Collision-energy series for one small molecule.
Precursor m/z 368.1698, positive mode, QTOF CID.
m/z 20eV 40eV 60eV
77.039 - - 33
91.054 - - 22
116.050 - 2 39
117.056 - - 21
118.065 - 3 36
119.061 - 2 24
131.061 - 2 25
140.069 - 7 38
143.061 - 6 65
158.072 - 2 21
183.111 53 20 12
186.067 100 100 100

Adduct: [M+H]+
Fragments: 186.067 C10H8N3O+, 183.111 C7H14F3N2+, 158.072 C9H8N3+, 143.061 C9H7N2+, 140.069 C5H9F3N+, 77.039 C6H5+
Formula: C17H20F3N5O
Smiles: CC(N1CCN(C(=O)Nc2ccn(-c3ccccc3)n2)CC1)C(F)(F)F
Name: N-(1-phenyl-1H-pyrazol-3-yl)-4-(1,1,1-trifluoropropan-2-yl)piperazine-1-carboxamide
